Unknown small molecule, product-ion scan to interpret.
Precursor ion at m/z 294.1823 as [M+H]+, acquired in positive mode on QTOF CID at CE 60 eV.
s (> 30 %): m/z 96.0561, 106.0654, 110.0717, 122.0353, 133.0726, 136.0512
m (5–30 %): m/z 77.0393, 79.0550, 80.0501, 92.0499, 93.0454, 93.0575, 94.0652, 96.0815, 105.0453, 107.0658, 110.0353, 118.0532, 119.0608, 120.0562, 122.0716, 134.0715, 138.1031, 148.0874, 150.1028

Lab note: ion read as [M+H]+, so M = 294.1823 - 1.0073 = 293.1750 Da.
Within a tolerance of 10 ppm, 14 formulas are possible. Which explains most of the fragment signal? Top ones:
C15H23N3O3 +3.7 ppm, 90%
C13H20FN7 -4.8 ppm, 67%
C9H24N7O2P +7.2 ppm, 42%
C8H20FN9O2 +9.0 ppm, 42%
Fragment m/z 136.0512 (C6H6N3O+) is derivable from C15H23N3O3 only; C13H20FN7 lacks the atoms for it.
The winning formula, C15H23N3O3, shows a +3.7 ppm deviation and RDBE 6.
Product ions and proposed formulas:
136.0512 C6H6N3O+, loss of C9H18O2
122.0353 C5H4N3O+, loss of C10H20O2
118.0532 C7H6N2+, loss of C8H18NO3
110.0717 C5H8N3+, loss of C10H16O3
106.0654 C7H8N+, loss of C8H16N2O3
96.0561 C4H6N3+, loss of C11H18O3
80.0501 C5H6N+, loss of C10H18N2O3
Compound: CCOC1CC(C(=O)Nc2cc(C3CCOCC3)[nH]n2)C1; Formula: C15H23N3O3
Stereoisomers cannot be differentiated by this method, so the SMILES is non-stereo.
